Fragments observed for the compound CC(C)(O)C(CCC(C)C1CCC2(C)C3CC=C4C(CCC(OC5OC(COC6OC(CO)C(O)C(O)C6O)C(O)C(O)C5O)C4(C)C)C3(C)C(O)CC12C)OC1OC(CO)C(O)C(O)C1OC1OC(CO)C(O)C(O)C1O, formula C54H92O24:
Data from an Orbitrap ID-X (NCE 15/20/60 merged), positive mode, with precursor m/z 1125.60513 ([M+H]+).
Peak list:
67.05399 24
69.03325 26 C4H5O+
81.06973 38
85.02821 100 C4H5O2+
93.06985 28
95.08531 45
97.02824 27 C5H5O2+
105.06976 34
107.08529 28
109.10113 32
119.08546 39
127.03899 40 C6H7O3+
133.10118 31
145.04953 89 C6H9O4+
147.11678 28
163.06018 52 C6H11O5+
325.11429 69 C12H21O10+
423.36366 54
441.37410 52
459.38687 30
